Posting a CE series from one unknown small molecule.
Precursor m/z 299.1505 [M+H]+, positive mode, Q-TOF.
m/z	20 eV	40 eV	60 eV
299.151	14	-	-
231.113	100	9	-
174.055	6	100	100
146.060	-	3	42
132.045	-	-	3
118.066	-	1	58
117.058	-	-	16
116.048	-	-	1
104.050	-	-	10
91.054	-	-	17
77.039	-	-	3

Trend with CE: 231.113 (C13H15N2O2+) dominant early, 174.055 (C10H8NO2+) dominant late.
- Formula: C16H18N4O2
- Top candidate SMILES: c1c(C(=O)NCCCn2ccnc2)ccc2c1CCC(=O)N2
